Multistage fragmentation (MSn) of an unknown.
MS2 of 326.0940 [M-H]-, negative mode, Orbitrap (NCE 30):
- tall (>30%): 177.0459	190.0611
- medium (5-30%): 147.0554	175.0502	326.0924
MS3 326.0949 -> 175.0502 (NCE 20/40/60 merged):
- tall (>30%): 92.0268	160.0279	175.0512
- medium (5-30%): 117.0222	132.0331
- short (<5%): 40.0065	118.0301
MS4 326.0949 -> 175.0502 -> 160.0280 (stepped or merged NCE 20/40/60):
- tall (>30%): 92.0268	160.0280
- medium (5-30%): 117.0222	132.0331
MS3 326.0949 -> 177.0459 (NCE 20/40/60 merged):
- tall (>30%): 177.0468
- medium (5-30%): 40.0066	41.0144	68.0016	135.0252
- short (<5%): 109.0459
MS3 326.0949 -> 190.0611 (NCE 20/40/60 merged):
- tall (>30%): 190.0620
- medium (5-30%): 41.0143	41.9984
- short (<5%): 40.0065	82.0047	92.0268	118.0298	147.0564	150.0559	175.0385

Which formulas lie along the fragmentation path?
C17H13FN3O3- -(C8H6FNO)-> C9H7N2O2- -(CH3)-> C8H4N2O2-
C17H13FN3O3- -(C8H5FO)-> C9H8N3O2-
Question: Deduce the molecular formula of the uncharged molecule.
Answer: C17H14FN3O3
Question: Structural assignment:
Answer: COc1cccc(-c2nnc(NC(=O)Cc3ccc(F)cc3)o2)c1
